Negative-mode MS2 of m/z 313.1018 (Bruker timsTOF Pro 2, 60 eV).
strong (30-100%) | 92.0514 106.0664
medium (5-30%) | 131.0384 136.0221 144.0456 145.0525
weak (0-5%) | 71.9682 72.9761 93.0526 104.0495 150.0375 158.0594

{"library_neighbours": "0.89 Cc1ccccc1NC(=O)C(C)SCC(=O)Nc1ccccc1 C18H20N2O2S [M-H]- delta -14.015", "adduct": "[M-H]-", "candidate_formulas": "C17H18N2O2S (+0.6 ppm), C14H19FN2O3S (-3.1 ppm), C19H19ClO2 (+5.5 ppm), C9H23ClN6S2 (-7.4 ppm), C9H15ClN10O (-8.9 ppm); 53 CHNOPSFCl formulas within 10 ppm", "formula": "C17H18N2O2S", "smiles": "Cc1ccc(NC(=O)CSCC(=O)Nc2ccccc2)cc1", "name": "N-(4-methylphenyl)-2-{[(phenylcarbamoyl)methyl]sulfanyl}acetamide"}
